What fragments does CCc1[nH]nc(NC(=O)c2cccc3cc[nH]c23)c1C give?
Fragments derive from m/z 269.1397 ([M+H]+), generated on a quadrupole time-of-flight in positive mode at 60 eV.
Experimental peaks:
81.045 (2), 89.039 (37), 96.056 (2), 97.064 (2), 98.071 (6), 116.050 (100), 126.103 (6), 144.045 (6)
